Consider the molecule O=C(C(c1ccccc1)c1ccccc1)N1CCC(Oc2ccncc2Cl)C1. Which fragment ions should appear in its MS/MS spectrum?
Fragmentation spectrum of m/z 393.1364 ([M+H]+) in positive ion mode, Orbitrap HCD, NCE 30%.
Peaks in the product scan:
| m/e | Abund | ion |
| :-: | :-: | :-: |
| 393.1360 | 7 | C23H22ClN2O2+ |
| 287.0947 | 7 | C16H16ClN2O+ |
| 264.1380 | 19 | C18H18NO+ |
| 167.0852 | 11 | C13H11+ |
| 158.0960 | 6 | C11H12N+ |
| 130.0049 | 24 | C5H5ClNO+ |
| 70.0647 | 100 | C4H8N+ |
